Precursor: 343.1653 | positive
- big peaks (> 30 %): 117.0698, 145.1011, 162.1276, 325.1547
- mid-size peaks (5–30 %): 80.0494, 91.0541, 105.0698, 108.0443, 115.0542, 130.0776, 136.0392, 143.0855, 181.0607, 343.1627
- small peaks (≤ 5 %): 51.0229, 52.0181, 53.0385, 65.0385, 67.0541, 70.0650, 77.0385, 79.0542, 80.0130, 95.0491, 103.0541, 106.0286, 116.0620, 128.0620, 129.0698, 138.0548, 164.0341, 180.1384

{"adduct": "[M+H]+", "candidate_formulas": "C10H24FN6O4P (-0.1 ppm), C19H22N2O4 (+0.2 ppm), C16H23FN2O5 (-3.1 ppm), C13H23N6O3P (+3.2 ppm), C20H23FN2S (+4.2 ppm); 27 CHNOPSFCl formulas within 5 ppm", "formula": "C19H22N2O4", "fragments": "325.1547 C19H21N2O3+; 162.1276 C11H16N+; 145.1011 C11H13+", "smiles": "CC(O)(CCc1ccccc1)CNC(=O)Nc1ccc2c(c1)OCO2", "instrument": "Orbitrap ID-X, MSn scans merged into one pseudo-MS2", "collision_energy": "stepped or merged NCE 15/20/40/60"}
